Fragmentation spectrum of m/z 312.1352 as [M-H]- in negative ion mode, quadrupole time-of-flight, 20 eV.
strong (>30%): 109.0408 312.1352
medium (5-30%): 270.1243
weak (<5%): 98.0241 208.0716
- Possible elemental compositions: C15H21F2N3S (+0.2 ppm), C17H19N3O3 (-0.5 ppm), C12H28ClN3S2 (+3.7 ppm); 35 CHNOPSFCl formulas within 10 ppm
- State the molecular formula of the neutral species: C17H19N3O3
- Formula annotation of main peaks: 270.1243 C15H16N3O2-, 109.0408 C5H5N2O-
- Which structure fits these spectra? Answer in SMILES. CC(=O)N(CCc1ccccc1)CC(=O)Nc1ncccc1O
